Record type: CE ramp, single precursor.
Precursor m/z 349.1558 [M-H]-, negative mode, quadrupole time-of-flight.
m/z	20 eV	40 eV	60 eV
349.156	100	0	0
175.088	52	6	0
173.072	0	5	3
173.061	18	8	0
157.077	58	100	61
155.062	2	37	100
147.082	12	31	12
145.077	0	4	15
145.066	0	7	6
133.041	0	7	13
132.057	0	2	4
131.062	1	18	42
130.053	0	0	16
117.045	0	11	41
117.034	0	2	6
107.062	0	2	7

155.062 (C10H7N2-) becomes the base peak at high energy, while 349.156 (C21H21N2O3-) holds that role at low energy.
Fragments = 175.088 C10H11N2O-, 173.061 C11H9O2-, 157.077 C10H9N2-, 155.062 C10H7N2-, 147.082 C10H11O-, 145.077 C9H9N2-, 133.041 C7H5N2O-, 131.062 C8H7N2-
Formula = C21H22N2O3
Smiles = O=C(CC1CCOc2ccccc21)Nc1ccccc1N1CCCC1=O
Name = 2-(3,4-dihydro-2H-1-benzopyran-4-yl)-N-[2-(2-oxopyrrolidin-1-yl)phenyl]acetamide
